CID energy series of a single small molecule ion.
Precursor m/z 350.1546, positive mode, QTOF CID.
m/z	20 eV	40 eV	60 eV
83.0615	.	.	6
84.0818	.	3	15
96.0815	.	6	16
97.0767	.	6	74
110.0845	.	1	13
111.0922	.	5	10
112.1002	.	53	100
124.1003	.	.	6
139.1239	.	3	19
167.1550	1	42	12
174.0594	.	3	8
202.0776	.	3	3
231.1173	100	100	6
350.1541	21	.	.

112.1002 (C6H12N2+) becomes the base peak at high energy, while 231.1173 (C10H19N2O2S+) holds that role at low energy.
1. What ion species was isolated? [M+H]+
2. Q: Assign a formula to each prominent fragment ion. 231.1173 C10H19N2O2S+, 167.1550 C10H19N2+, 139.1239 C8H15N2+, 112.1002 C6H12N2+, 111.0922 C6H11N2+, 110.0845 C6H10N2+, 97.0767 C5H9N2+, 96.0815 C6H10N+
3. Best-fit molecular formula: C17H23N3O3S
4. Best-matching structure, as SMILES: CC(c1nc2ccccc2o1)N1CCN(C2CCS(=O)(=O)C2)CC1
